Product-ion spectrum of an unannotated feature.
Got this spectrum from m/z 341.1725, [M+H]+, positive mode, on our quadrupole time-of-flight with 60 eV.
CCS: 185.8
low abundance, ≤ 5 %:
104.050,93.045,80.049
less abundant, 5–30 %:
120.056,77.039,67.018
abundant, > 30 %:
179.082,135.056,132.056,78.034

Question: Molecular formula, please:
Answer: C17H20N6O2
Question: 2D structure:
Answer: CC1Cc2c(C(=O)N(C)Cc3nnc4ccccn34)n[nH]c2C(C)O1
